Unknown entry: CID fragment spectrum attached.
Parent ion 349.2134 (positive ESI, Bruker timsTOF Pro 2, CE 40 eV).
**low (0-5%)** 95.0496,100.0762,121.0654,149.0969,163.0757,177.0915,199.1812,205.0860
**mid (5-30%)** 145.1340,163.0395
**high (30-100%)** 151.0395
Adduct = [M+H]+
Formula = C19H28N2O4
Groups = amide; methoxy; tertiary amine; benzene ring; morpholine
Smiles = COc1ccc(C(=O)N2CCOC(CN(C)C)C2)c(OCC2CC2)c1
